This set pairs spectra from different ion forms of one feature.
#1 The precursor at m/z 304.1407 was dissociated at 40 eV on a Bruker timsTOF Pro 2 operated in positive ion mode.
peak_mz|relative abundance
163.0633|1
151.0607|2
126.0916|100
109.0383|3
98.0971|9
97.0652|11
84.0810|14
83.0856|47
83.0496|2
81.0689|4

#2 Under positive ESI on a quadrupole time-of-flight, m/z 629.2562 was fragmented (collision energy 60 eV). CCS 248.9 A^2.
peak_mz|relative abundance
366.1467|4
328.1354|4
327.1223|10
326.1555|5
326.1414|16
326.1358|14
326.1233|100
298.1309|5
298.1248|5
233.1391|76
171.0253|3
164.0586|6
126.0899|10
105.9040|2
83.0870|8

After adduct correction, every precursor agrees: 303.1334 from 304.1407 as [M+H]+, 303.1335 from 629.2562 as [2M+Na]+.
1. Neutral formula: C14H17N5O3
2. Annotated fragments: from the [M+H]+ precursor, 126.0916 C7H12NO+; 98.0971 C6H12N+; 97.0652 C6H9O+; 84.0810 C5H10N+; 83.0856 C6H11+
3. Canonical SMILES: C1CN(C(=O)c2nc(-c3cnc(OC)cn3)no2)CCC1C
